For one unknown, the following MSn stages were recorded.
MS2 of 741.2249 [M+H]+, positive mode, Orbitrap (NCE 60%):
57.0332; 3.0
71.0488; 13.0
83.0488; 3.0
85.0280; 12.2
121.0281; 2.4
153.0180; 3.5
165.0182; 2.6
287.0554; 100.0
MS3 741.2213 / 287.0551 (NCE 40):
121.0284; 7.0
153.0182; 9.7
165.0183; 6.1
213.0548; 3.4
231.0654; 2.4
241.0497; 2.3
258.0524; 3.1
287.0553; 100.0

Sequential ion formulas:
C33H41O19+, minus C18H30O13 gives C15H11O6+
Question: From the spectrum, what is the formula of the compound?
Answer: C33H40O19
Question: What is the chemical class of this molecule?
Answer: Flavonoids / Flavonoid glycosides
Question: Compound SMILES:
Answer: CC1OC(OCC2OC(Oc3c(-c4ccc(O)cc4)oc4cc(O)cc(O)c4c3=O)C(OC3OC(C)C(O)C(O)C3O)C(O)C2O)C(O)C(O)C1O
Question: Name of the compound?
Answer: Clitorin
Question: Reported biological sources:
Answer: Lysimachia nummularia, Lysimachia fortunei, Lysimachia christinae, among others
